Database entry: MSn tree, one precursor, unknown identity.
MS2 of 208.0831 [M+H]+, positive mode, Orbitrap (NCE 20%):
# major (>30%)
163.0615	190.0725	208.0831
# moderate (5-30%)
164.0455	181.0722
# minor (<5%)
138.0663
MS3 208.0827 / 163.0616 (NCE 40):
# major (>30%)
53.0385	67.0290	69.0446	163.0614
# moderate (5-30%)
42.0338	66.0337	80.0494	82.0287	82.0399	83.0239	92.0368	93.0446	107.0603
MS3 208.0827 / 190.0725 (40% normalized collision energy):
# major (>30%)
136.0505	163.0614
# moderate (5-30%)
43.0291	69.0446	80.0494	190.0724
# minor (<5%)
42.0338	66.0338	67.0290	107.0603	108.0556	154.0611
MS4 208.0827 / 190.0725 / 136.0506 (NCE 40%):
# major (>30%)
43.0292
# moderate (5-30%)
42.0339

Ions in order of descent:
C8H10N5O2+, minus CH3NO gives C7H7N4O+
C8H10N5O2+, minus H2O gives C8H8N5O+, minus C2H2N2 gives C6H6N3O+
- Elemental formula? C8H9N5O2
- Structure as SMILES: C(=O)(O)c1c(C)nn(C)c1-n1cncn1
